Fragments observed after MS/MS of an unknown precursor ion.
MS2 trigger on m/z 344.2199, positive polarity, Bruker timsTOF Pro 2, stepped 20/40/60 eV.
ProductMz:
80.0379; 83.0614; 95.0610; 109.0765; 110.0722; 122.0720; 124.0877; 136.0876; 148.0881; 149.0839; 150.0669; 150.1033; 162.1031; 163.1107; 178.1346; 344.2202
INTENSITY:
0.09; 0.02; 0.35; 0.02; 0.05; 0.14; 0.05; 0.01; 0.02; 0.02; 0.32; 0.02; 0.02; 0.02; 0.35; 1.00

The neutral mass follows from [M+H]+ as 344.2199 - 1.0073 = 343.2126 Da.
Exam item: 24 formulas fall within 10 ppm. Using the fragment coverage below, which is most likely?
C17H25N7O +1.6 ppm, 100%
C14H26FN7O2 -1.7 ppm, 100%
C15H30N5O2P -3.2 ppm, 100%
C14H29N7OS -8.2 ppm, 100%
Coverage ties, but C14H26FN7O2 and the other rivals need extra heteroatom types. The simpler C17H25N7O is right (+1.6 ppm; RDBE 9).
MS2 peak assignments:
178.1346 C10H16N3+, loss of C7H10N4O
150.0669 C7H8N3O+, loss of C10H18N4
124.0877 C6H10N3+, loss of C11H16N4O
122.0720 C6H8N3+, loss of C11H18N4O
110.0722 C5H8N3+, loss of C12H18N4O
95.0610 C5H7N2+, loss of C12H19N5O
80.0379 C4H4N2+, loss of C13H22N5O
Structure: Cc1cc(N2CCCC(NC(=O)c3cnc(N(C)C)cn3)C2)n(C)n1 (C17H25N7O).
Stereochemical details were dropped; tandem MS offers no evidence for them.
